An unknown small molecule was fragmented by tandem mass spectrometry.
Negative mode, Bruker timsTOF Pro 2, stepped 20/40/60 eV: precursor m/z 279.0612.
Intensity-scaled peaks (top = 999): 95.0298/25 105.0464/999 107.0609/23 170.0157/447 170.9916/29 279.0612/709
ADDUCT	[M-H]-
FORMULA	C13H13FN2O2S
GROUPS	sulfonamide; benzene ring; pyridine; aryl fluoride
NAME	1-(4-fluorophenyl)-N-(4-methylpyridin-2-yl)methanesulfonamide
SMILES	Cc1ccnc(NS(=O)(=O)Cc2ccc(F)cc2)c1
